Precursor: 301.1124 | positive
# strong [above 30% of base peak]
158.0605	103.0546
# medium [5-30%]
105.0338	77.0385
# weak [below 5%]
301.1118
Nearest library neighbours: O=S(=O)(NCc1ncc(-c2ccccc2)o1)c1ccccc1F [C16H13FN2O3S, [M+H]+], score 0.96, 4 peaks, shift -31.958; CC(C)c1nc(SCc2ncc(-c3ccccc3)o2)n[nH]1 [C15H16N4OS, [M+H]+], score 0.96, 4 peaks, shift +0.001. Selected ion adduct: [M+H]+. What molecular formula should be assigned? C15H16N4OS. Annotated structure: CCc1nnc(SCc2ncc(-c3ccccc3)o2)n1C. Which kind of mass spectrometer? Bruker timsTOF Pro 2. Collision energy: stepped 20/40/60 eV. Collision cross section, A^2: 173.2.
